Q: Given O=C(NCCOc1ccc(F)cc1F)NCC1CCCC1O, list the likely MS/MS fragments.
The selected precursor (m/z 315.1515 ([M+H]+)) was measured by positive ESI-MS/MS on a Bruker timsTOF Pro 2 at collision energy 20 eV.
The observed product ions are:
strong (>30%): 297.1416 174.0730 116.1077 98.0971
medium (5-30%): 315.1522 81.0708
CCS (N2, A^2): 172.0
